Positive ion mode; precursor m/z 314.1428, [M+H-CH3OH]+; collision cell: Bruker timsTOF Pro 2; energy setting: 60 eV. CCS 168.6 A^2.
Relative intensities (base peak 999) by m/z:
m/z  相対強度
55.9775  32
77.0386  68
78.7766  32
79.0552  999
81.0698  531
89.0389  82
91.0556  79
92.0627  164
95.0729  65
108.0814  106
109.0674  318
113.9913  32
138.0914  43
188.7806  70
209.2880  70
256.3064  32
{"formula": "C16H27NO5S", "smiles": "COC(=O)C1CC12CCN(S(=O)(=O)CC(OC)C1CCC1)CC2"}
